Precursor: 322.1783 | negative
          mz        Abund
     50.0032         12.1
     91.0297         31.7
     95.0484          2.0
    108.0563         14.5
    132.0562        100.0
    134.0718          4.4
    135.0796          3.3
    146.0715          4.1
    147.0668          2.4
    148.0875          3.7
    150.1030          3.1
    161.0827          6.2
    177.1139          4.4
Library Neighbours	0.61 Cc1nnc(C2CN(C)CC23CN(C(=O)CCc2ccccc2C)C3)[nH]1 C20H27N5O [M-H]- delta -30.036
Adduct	[M-H]-
Candidate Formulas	C17H21N7 (-0.8 ppm), C15H30ClNO4 (-2.4 ppm), C14H30FN3S2 (-2.9 ppm); 12 CHNOPSFCl formulas within 5 ppm
Formula	C17H21N7
Fragments	177.1139 C9H13N4-; 161.0827 C8H9N4-; 148.0875 C8H10N3-; 146.0715 C8H8N3-; 134.0718 C7H8N3-; 132.0562 C7H6N3-; 108.0563 C5H6N3-; 91.0297 C5H3N2-
Name	2-methyl-6-[6-methyl-8-(5-methyl-4H-1,2,4-triazol-3-yl)-2,6-diazaspiro[3.4]octan-2-yl]pyridine-3-carbonitrile
Smiles	Cc1nc(C2CN(C)CC23CN(c2ccc(C#N)c(C)n2)C3)n[nH]1
Instrument	Orbitrap ID-X
Collision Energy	NCE 60%
